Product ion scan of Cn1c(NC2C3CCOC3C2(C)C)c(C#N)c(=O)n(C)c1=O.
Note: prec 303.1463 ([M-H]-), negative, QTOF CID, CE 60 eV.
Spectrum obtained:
{"mz": [117.046, 119.061, 64.008, 79.031, 217.073, 215.057, 231.088, 146.037, 90.035, 65.999, 65.015, 160.051, 71.050, 104.038, 165.042, 107.026, 203.057, 150.030, 158.033, 203.062], "intensity": [100, 63, 48, 41, 34, 30, 23, 17, 17, 13, 12, 12, 10, 10, 10, 9, 9, 6, 6, 6], "label": ["", "", "", "", "C10H9N4O2-", "C10H7N4O2-", "C11H11N4O2-", "C7H4N3O-", "", "", "", "", "C4H7O-", "", "C6H5N4O2-", "C5H3N2O-", "C9H7N4O2-", "C6H4N3O2-", "", ""]}
